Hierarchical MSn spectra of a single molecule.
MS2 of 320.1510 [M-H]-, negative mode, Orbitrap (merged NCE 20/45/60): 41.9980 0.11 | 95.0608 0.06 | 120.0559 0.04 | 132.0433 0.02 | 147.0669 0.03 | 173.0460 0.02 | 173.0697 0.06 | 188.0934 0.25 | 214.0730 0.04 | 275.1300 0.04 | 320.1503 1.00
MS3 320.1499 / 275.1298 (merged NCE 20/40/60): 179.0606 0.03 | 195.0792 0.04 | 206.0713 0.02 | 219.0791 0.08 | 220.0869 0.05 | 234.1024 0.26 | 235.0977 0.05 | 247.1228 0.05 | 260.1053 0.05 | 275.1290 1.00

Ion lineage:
C18H18N5O-, minus CH3NO gives C17H15N4-
Formula	C18H19N5O
Smiles	Cc1ccc(C)c(C(=O)Nc2cnc(-n3nc(C)cc3C)nc2)c1
